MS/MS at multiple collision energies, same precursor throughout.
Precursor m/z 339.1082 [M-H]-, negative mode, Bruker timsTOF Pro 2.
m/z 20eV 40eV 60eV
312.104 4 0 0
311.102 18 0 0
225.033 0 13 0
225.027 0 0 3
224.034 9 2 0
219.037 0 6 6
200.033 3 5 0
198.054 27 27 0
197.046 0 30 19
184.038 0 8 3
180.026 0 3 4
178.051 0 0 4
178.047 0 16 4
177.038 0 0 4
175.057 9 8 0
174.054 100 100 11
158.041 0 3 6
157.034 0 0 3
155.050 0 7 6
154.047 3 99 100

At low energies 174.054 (C8H7F3N-) dominates the spectrum; 154.047 (C8H6F2N-) does so at high energies.
Question: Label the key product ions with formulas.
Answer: 197.046 C10H5N4O-; 174.054 C8H7F3N-; 154.047 C8H6F2N-
Question: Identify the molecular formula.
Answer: C15H15F3N4O2
Question: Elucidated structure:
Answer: Cc1ccc(C(F)(F)F)cc1NC(=O)c1cn(C2CCOC2)nn1
